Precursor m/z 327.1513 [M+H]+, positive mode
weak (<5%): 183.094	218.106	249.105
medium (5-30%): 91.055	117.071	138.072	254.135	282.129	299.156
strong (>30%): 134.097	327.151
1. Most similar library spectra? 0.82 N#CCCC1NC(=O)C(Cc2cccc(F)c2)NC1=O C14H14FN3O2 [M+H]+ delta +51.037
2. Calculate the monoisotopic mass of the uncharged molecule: 326.1431
3. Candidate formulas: C10H22N4O8 (+0.8 ppm), C17H24FO3P (-2.1 ppm), C19H19FN2O2 (+3.0 ppm), C11H18N8O4 (-3.3 ppm), C13H21F3N2O4 (-4.0 ppm); 44 CHNOPSFCl formulas within 10 ppm
4. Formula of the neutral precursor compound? C19H19FN2O2
5. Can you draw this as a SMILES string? O=C1NC(Cc2cccc(F)c2)C(=O)NC1CCc1ccccc1
6. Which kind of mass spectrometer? Bruker timsTOF Pro 2
7. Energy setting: 20 eV
8. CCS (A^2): 170.4
